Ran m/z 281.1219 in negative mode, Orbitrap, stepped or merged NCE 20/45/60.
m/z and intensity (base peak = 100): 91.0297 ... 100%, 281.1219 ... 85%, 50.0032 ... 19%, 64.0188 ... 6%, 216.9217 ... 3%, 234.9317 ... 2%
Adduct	[M-H]-
Neutral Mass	282.1292
Formula	C13H16F2N4O
Groups	amide, tertiary amine, nitrile, piperidine
Smiles	N#Cc1ccc(C(=O)NC2CCN(CC(F)F)CC2)[nH]1
